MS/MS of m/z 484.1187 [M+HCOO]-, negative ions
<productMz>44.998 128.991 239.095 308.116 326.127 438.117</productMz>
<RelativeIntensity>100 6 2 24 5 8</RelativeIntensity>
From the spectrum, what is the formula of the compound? C22H19ClFN5O2
Ion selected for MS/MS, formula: C23H20ClFN5O4-
Total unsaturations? 15
What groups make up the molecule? amide, benzene ring, pyrazole, pyrimidine, aryl fluoride, aryl chloride
Please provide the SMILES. Cc1cccc(Cn2cnc3c(cnn3CCNC(=O)c3c(F)cccc3Cl)c2=O)c1
Instrument: Orbitrap ID-X
CE: NCE 15%
